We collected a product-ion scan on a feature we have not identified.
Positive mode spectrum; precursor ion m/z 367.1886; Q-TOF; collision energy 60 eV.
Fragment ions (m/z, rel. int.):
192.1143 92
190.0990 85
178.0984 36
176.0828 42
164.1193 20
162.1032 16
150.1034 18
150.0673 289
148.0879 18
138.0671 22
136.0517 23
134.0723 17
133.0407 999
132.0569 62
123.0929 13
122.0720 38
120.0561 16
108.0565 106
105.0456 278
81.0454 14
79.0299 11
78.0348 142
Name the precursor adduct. [M+H]+
Which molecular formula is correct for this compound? C19H22N6O2
Functional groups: amide; aniline nitrogen; nitrile; morpholine; pyrrolidine; pyrimidine
Structure, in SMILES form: Cn1cc(C#N)cc1C(=O)N1CCOC(c2ccnc(N3CCCC3)n2)C1
